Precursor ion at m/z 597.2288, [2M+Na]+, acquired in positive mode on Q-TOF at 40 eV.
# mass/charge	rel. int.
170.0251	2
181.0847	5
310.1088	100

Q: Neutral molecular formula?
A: C13H21NO4S
Q: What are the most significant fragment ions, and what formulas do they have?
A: 310.1088 C13H21NNaO4S+; 181.0847 C10H13O3+
Q: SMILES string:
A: O=C(CCC1CCCCO1)NC1(C(=O)O)CCSC1
